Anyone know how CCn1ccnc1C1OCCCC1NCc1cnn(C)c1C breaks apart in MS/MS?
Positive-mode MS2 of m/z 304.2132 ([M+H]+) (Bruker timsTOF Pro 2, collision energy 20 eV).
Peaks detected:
[109.0768,100]|[194.1291,2]|[196.1449,7]|[208.1453,6]|[304.2135,12]
